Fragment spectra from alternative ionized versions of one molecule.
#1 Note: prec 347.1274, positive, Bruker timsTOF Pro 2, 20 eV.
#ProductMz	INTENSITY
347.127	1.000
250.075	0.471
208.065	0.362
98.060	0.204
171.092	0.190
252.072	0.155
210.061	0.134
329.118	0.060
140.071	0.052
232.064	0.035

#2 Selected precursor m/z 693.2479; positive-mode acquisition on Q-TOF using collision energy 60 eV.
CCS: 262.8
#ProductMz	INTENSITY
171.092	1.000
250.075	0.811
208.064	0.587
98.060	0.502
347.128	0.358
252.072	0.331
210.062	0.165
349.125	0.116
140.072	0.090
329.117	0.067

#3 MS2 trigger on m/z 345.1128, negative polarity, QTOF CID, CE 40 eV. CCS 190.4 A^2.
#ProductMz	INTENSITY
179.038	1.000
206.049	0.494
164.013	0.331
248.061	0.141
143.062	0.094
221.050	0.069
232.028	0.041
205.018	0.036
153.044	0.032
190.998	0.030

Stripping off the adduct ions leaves 346.1201 from 347.1274 as [M+H]+, 346.1203 from 693.2479 as [2M+H]+, 346.1201 from 345.1128 as [M-H]-.
formula	C17H19ClN4O2
fragments	from the [M-H]- precursor, 248.061 C12H11ClN3O-; 232.028 C11H7ClN3O-; 206.049 C10H9ClN3-; 179.038 C9H8ClN2-; 143.062 C9H7N2-
smiles	Cc1c(NC(=O)CC2CCCC(=O)N2)cnn1-c1cccc(Cl)c1
name	N-[1-(3-chlorophenyl)-5-methyl-1H-pyrazol-4-yl]-2-(6-oxopiperidin-2-yl)acetamide
